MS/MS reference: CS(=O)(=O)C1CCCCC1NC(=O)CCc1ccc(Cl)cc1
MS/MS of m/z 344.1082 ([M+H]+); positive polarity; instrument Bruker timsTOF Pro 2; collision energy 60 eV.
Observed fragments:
77.039 = 12 (C6H5+) | 79.055 = 13 (C6H7+) | 81.001 = 7 (CH5O2S+) | 81.070 = 49 (C6H9+) | 89.039 = 5 (C7H5+) | 98.097 = 12 (C6H12N+) | 99.000 = 4 | 103.055 = 49 (C8H7+) | 125.016 = 100 (C7H6Cl+) | 139.032 = 27 (C8H8Cl+) | 178.090 = 2 (C7H16NO2S+)
